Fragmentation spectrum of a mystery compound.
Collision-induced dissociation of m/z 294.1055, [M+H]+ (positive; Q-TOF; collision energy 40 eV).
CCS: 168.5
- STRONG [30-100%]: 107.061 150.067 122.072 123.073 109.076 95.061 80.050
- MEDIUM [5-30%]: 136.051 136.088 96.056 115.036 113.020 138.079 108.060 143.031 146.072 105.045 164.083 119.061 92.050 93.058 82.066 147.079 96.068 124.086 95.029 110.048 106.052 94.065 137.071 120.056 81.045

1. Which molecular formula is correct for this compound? C14H13F2N3O2
2. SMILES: O=C(COc1ccc(F)c(F)c1)Nc1n[nH]cc1C1CC1
